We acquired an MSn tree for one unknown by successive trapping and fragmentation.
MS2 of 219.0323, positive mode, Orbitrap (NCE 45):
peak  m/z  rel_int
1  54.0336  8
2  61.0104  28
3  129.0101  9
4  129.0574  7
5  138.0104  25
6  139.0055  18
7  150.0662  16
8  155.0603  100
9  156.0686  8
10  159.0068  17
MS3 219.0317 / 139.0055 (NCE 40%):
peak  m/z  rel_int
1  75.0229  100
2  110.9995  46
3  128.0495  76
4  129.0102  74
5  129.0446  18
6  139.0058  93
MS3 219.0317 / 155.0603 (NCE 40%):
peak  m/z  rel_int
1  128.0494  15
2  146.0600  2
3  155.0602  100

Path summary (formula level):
C11H8ClN2O+, minus CHClO gives C10H7N2+
Which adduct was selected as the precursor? [M+H-H2O]+. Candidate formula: C11H9ClN2O2. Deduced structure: Cc1cn(-c2ccccc2Cl)nc1C(=O)O. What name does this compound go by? 1-(2-chlorophenyl)-4-methyl-1H-pyrazole-3-carboxylic acid.
